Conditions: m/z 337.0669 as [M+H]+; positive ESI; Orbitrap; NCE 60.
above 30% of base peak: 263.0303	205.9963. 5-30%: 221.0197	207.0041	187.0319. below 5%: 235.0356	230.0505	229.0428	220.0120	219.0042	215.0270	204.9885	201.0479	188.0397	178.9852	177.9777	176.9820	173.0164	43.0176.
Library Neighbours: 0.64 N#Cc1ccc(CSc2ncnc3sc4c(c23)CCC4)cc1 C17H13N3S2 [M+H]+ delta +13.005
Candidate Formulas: C10H23Cl2N2O2PS (+0.4 ppm), C15H16N2O3S2 (-1.8 ppm), C15H11ClF2N4O (+2.0 ppm), C10H16F4N2O2S2 (+2.1 ppm), C8H19ClFN4O3PS (+2.4 ppm); 58 CHNOPSFCl formulas within 5 ppm
Formula: C15H16N2O3S2
Rdbe: 9
Smiles: CCOC(=O)C1CCc2sc3ncnc(SCC(C)=O)c3c21
Name: ethyl 4-[(2-oxopropyl)sulfanyl]-6,7-dihydro-5H-cyclopenta[4,5]thieno[2,3-d]pyrimidine-5-carboxylate
